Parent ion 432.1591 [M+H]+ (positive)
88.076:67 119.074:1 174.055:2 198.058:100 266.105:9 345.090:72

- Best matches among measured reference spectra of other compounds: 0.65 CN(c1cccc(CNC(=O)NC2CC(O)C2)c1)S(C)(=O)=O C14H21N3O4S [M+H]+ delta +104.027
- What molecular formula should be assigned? C21H25N3O5S
- Exercise: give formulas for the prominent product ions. 345.090 C17H17N2O4S+, 198.058 C9H12NO2S+, 88.076 C4H10NO+
- Inferred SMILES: CC(C(=O)Nc1ccccc1C(=O)N1CCOCC1)N(c1ccccc1)S(C)(=O)=O
- State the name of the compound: 2-[(methylsulfonyl)anilino]-N-[2-(4-morpholinylcarbonyl)phenyl]propanamide
- MS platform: Orbitrap ID-X
- CE: NCE 20
